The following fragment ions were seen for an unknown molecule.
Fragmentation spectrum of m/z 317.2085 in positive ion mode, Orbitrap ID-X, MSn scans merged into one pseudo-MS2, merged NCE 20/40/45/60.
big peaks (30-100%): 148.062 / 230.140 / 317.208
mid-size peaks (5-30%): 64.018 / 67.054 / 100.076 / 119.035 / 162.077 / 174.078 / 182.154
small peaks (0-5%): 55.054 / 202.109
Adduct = [M+H]+
Neutral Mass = 316.2012
Precursor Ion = C16H25N6O+
Fragments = 230.140 C12H16N5+; 182.154 C11H20NO+; 148.062 C6H6N5+
Neutral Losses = C4H9NO (morpholine) to 230.140
Diagnostic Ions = 100.076 = methylene-morpholinium
Formula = C16H24N6O
Rdbe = 8
Groups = tertiary amine, piperidine, morpholine, pyrazole, pyrimidine
Smiles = c1nc(N2CCC(CCN3CCOCC3)CC2)c2cn[nH]c2n1
